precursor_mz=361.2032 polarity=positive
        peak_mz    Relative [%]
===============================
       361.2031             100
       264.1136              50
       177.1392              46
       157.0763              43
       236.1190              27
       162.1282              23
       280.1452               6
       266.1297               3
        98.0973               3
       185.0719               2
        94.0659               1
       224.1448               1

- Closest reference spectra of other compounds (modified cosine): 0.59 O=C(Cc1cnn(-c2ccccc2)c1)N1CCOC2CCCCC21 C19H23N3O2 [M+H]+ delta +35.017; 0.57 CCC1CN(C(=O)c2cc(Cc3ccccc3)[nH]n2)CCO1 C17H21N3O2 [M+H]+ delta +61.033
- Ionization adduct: [M+H]+
- Proposed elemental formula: C22H24N4O
- Report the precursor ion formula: C22H25N4O+
- Peak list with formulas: 280.1452 C17H18N3O+; 266.1297 C16H16N3O+; 264.1136 C16H14N3O+; 236.1190 C15H14N3+; 177.1392 C11H17N2+; 162.1282 C11H16N+; 157.0763 C10H9N2+
- What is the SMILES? Cn1cccc1C1CCCCCN1C(=O)c1cnnc(-c2ccccc2)c1
- Instrument: Bruker timsTOF Pro 2
- Energy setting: 20 eV
- Collision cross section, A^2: 184.9
